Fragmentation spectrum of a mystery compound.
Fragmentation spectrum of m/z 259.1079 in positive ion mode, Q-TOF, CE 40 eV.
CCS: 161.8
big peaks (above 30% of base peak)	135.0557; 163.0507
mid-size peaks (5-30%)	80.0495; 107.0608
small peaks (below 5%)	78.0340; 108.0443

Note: [M+H-H2O]+ assumed; M = 259.1079 + 17.0033 = 276.1112 Da.
Note: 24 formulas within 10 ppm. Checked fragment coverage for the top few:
C14H16N2O4 +0.7 ppm, 100%
C11H17FN2O5 -3.5 ppm, 72%
C9H17ClN6O2 +3.8 ppm, 100%
C8H17N6O3P +4.4 ppm, 100%
Rather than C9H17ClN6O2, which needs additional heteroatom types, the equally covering C14H16N2O4 is selected (+0.7 ppm, RDBE 8).
Reading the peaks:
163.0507 C8H7N2O2+, loss of C6H8O
135.0557 C7H7N2O+, loss of C7H8O2
108.0443 C6H6NO+, loss of C8H9NO2
107.0608 C6H7N2+, loss of C8H8O3
80.0495 C5H6N+, loss of C9H9NO3
Candidate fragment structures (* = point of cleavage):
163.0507 *Nc1ccc2c(c1)OCC(=O)N2
108.0443 *NC(=O)CC(*)(C)C=C
The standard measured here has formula C14H16N2O4 and structure C=CC(C)(O)CC(=O)Nc1ccc2c(c1)OCC(=O)N2.
